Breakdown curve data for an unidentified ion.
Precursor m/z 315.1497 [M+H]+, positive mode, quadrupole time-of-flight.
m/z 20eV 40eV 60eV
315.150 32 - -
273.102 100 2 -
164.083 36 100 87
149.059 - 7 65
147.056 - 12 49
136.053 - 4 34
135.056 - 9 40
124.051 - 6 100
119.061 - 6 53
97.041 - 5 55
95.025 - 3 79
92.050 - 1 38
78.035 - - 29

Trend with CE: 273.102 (C10H17N4O3S+) dominant early, 124.051 (C5H6N3O+) dominant late.
Question: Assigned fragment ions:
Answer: 273.102 C10H17N4O3S+, 164.083 C8H10N3O+, 147.056 C8H7N2O+, 135.056 C7H7N2O+, 124.051 C5H6N3O+, 119.061 C7H7N2+, 97.041 C4H5N2O+, 95.025 C4H3N2O+
Question: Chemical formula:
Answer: C13H22N4O3S
Question: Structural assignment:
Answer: CCNS(=O)(=O)C1CCN(c2nccnc2OC(C)C)C1
